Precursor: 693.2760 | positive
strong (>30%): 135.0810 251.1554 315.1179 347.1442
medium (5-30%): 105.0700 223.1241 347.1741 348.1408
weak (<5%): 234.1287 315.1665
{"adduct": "[2M+H]+", "formula": "C18H22N2O3S", "precursor_ion": "C36H45N4O6S2+", "groups": "methoxy; aniline nitrogen; sulfonamide; benzene ring", "smiles": "COCc1ccc(CNc2cccc(N3CCCS3(=O)=O)c2)cc1", "instrument": "Bruker timsTOF Pro 2", "collision_energy": "40 eV", "ccs": "247.8"}
